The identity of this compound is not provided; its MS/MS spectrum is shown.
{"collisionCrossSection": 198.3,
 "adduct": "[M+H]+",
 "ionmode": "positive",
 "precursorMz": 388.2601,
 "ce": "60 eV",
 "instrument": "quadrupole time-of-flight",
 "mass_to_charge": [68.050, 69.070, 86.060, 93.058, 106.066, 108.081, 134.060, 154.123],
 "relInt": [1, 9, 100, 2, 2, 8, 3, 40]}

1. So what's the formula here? C22H33N3O3
2. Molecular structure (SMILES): Cc1ccc(NC(=O)C2COCCN2CC2CCC2)cc1C(=O)N(C)C(C)C
